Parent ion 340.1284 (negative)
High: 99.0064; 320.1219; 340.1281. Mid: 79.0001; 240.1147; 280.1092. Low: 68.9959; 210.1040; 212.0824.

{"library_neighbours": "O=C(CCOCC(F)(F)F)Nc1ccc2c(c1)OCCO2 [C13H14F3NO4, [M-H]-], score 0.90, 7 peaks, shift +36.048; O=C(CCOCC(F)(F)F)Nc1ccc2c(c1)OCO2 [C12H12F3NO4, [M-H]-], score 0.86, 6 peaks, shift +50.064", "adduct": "[M-H]-", "neutral_mass": "341.1351", "candidate_formulas": "C16H18F3N3O2 (+1.7 ppm), C13H20ClN7O2 (-3.0 ppm), C11H19ClF3N7 (+4.2 ppm); 56 CHNOPSFCl formulas within 10 ppm", "formula": "C16H18F3N3O2", "neutral_losses": "FH (hydrogen fluoride) to 320.1219", "groups": "amide; benzene ring; pyrazole; trifluoromethyl", "smiles": "Cc1nn(-c2ccccc2)c(C)c1NC(=O)CCOCC(F)(F)F", "instrument": "Bruker timsTOF Pro 2", "collision_energy": "20 eV", "ccs": "181.6"}
